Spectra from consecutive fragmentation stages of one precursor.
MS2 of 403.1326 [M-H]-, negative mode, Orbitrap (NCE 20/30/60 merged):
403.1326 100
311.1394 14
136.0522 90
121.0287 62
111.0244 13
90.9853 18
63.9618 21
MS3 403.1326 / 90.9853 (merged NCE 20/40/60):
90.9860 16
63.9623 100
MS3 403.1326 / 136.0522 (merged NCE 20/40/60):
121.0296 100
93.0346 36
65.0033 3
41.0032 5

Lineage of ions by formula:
C20H23N2O5S-, minus C18H20N2O3 gives C2H3O2S-
C20H23N2O5S-, minus C12H15N2O3S gives C8H8O2-
{"formula": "C20H24N2O5S", "smiles": "COc1ccc(CC(=O)Nc2cc(N3CCCS3(=O)=O)ccc2C)cc1OC"}
